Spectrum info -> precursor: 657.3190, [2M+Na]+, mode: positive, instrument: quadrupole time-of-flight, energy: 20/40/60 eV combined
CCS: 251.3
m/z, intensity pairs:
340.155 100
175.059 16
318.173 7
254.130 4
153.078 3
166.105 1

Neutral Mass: 317.1652
Formula: C16H20FN5O
Groups: urea; benzene ring; pyrrolidine; aryl fluoride
Smiles: Cn1cnnc1C(C)NC(=O)N1CCC(c2cccc(F)c2)C1
